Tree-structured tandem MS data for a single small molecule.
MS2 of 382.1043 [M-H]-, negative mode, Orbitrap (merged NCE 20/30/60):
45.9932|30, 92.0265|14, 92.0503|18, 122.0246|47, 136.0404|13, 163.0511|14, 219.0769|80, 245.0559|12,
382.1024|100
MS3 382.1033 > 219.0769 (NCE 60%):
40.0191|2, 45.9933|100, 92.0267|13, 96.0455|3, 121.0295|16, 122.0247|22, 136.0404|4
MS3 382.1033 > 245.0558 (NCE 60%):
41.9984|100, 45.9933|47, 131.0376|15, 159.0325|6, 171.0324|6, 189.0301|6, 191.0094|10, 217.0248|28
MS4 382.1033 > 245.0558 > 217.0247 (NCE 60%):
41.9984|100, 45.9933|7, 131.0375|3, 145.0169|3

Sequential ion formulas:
C19H16N3O6- -(C8H5NO3)-> C11H11N2O3-
C19H16N3O6- -(C7H7NO2)-> C12H9N2O4- -(C2H4)-> C10H5N2O4-
Based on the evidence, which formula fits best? C19H17N3O6
How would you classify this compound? Benzene and substituted derivatives / Benzoic acids and derivatives
Write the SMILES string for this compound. O=C(O)c1ccccc1NC(=O)C1CCCN1C(=O)c1ccc([N+](=O)[O-])cc1
